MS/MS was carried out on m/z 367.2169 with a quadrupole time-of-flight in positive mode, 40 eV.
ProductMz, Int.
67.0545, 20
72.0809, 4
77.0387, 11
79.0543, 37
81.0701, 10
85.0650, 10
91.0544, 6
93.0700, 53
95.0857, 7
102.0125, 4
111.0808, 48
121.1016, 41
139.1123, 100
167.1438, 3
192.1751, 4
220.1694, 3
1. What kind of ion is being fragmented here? [M+H]+
2. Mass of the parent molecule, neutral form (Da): 366.2089
3. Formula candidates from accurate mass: C18H30N4O2S (+1.8 ppm), C20H31ClN2O2 (+6.1 ppm), C19H31N2O3P (+6.5 ppm), C18H27FN4O3 (+7.9 ppm), C16H29F3N4S (+8.5 ppm); 38 CHNOPSFCl formulas within 10 ppm
4. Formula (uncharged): C18H30N4O2S
5. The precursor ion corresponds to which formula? C18H31N4O2S+
6. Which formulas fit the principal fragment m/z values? 139.1123 C9H15O+, 111.0808 C7H11O+, 93.0700 C7H9+
7. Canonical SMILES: CCCN(CC(=O)Nc1nncs1)C1CC(OCC)C12CCCCC2
